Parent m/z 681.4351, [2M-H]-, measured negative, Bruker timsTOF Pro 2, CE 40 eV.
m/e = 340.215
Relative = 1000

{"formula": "C19H27N5O", "fragments": "340.215 C19H26N5O-"}
